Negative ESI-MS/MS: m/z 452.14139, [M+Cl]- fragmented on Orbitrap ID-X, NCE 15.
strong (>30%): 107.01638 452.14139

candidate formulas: C21H27N3O4S (-0.6 ppm), C12H26F6N5O2P (-2.0 ppm), C14H33ClN5O3PS (-2.5 ppm), C22H28NO5P (+3.5 ppm), C17H20F5N7 (+4.7 ppm); 68 CHNOPSFCl formulas within 5 ppm
formula: C21H27N3O4S
groups: aniline nitrogen, sulfonamide, urea, benzene ring
smiles: CCCS(=O)(=O)N1CCCc2cc(NC(=O)Nc3ccccc3OCC)ccc21
